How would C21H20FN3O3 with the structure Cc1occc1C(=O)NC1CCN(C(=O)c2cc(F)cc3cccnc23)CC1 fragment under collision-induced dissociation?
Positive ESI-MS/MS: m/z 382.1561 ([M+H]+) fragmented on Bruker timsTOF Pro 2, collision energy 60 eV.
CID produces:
99.0236:2
109.0293:22
119.0301:3
126.0345:14
146.0405:100 C9H5FN+
154.0407:7
174.0358:82 C10H5FNO+
CCS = 186.7
